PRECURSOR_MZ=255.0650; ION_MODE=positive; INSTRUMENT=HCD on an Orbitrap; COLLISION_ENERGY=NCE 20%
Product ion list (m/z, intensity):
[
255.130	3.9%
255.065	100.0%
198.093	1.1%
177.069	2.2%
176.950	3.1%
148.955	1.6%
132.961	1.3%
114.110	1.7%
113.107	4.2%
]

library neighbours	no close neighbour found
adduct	[M+H]+
neutral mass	254.0579
candidate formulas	C15H10O4 (-0.7 ppm), C7H14N2O6S (+1.8 ppm), C10H13F3O2S (-4.4 ppm); 15 CHNOPSFCl formulas within 5 ppm
formula	C15H10O4
